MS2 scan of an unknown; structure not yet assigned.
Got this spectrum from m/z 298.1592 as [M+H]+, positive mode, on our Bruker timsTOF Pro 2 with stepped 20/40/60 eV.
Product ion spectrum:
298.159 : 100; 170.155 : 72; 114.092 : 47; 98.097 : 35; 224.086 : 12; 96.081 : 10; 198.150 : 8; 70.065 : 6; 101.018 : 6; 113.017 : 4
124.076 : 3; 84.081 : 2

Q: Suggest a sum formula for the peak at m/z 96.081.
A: C6H10N+
Q: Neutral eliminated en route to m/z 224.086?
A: C4H10O
Q: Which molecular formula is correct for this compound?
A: C14H23N3O2S
Q: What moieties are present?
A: amide; tertiary amine; piperidine; thiazole
Q: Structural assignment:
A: CC(C)COC1CCN(CC(=O)Nc2nccs2)CC1
